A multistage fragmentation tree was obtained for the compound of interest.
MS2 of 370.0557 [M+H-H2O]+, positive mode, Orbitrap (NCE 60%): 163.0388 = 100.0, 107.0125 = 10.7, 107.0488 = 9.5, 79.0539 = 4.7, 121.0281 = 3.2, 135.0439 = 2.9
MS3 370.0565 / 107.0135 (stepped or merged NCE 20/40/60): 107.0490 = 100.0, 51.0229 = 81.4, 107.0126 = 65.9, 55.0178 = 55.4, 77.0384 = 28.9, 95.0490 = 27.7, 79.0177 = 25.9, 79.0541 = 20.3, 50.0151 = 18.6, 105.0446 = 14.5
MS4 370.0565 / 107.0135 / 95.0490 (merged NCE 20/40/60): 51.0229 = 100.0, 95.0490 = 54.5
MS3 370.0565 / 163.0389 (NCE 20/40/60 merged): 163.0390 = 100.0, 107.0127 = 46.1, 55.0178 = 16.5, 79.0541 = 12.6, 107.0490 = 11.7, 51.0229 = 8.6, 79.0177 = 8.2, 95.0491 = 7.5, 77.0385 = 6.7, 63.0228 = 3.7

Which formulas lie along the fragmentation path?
C19H16NO3S2+, minus C13H13NOS2 gives C6H3O2+
C19H16NO3S2+, minus C10H9NS2 gives C9H7O3+
Question: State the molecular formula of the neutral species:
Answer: C19H17NO4S2
Question: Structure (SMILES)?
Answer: O=C(NCC(O)(c1ccsc1)c1cccs1)c1cccc2c1OCCO2
